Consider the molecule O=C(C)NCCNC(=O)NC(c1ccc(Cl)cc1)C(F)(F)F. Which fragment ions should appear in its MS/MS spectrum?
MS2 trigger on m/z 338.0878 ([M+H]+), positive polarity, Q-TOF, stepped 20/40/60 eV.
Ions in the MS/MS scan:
MZ = [86.060,87.055,103.087,129.066,143.007,193.003];
relInt = [153,999,25,147,87,118];
